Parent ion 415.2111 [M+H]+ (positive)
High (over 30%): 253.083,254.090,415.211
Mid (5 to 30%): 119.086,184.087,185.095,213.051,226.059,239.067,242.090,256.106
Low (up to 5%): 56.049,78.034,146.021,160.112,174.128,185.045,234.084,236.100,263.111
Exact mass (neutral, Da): 414.2031
Formula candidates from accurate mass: C23H25F3N4 (+1.7 ppm), C21H22N10 (+2.3 ppm), C14H32Cl2N8O2 (+3.1 ppm), C20H32ClFN4S (+4.3 ppm), C12H28ClFN10O3 (+4.8 ppm); 51 CHNOPSFCl formulas within 5 ppm
Give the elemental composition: C23H25F3N4
Which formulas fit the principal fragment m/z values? 254.090 C12H11F3N3+, 226.059 C10H7F3N3+, 185.095 C11H11N3+
Structure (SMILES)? c1cccc(C2CCN(Cc3ccn4c(CC5CC5)nnc4c3C(F)(F)F)CC2)c1
Which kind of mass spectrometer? Orbitrap ID-X
CE: merged NCE 20/45/60
